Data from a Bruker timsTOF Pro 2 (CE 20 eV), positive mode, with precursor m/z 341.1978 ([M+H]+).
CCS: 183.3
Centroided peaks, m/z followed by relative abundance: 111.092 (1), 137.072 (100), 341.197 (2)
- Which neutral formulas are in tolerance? C19H24N4O2 (+1.8 ppm), C18H28O6 (+5.7 ppm), C17H34Cl2O2 (-9.0 ppm); 37 CHNOPSFCl formulas within 10 ppm
- Which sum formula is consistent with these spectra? C19H24N4O2
- Molecular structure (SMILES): Cc1nn(C)c(C)c1C(=O)NC1CCN(C(=O)c2ccccc2)CC1
- Which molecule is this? N-(1-benzoylpiperidin-4-yl)-1,3,5-trimethyl-1H-pyrazole-4-carboxamide
